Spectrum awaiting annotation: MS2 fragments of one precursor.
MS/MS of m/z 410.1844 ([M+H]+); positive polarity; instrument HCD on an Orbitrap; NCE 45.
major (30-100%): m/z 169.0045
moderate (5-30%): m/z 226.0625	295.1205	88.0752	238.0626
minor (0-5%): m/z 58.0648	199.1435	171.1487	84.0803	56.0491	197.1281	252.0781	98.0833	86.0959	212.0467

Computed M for [M+H]+: 410.1844 - 1.0073 = 409.1771
Formula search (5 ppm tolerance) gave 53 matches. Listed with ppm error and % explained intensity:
C12H28N9O3PS -0.5 ppm, 100%
C20H28ClN3O4 +0.7 ppm, 100%
C19H28N3O5P +1.1 ppm, 100%
C18H24FN5O5 +2.4 ppm, 100%
Coverage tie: C20H28ClN3O4 and C19H28N3O5P. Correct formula C20H28ClN3O4, mass error +0.7 ppm, RDBE 8.
Key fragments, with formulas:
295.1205 C15H20ClN2O2+, loss of C5H9NO2
238.0626 C12H13ClNO2+, loss of C8H16N2O2
226.0625 C11H13ClNO2+, loss of C9H16N2O2
169.0045 C8H6ClO2+, loss of C12H23N3O2
88.0752 C4H10NO+, loss of C16H19ClN2O3
The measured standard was 3-[4-(5-CHLORO-2-METHOXYBENZOYL)-1,4-DIAZEPAN-1-YL]-1-(2-METHOXYETHYL)PYRROLIDIN-2-ONE (C20H28ClN3O4), SMILES COCCN1CCC(N2CCCN(C(=O)c3cc(Cl)ccc3OC)CC2)C1=O.
